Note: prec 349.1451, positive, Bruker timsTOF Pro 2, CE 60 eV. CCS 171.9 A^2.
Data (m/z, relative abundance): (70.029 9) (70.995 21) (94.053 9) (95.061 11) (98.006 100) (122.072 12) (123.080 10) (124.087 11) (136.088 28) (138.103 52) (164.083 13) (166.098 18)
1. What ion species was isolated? [M+H]+
2. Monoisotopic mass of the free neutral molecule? 348.1368
3. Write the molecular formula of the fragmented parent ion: C15H21N6O2S+
4. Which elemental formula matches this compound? C15H20N6O2S
5. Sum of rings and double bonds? 9
6. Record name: 2-[2-(dimethylamino)pyrimidin-4-yl]-N-[(1,3-thiazol-4-yl)methyl]morpholine-4-carboxamide
7. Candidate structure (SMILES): CN(C)c1nccc(C2CN(C(=O)NCc3cscn3)CCO2)n1
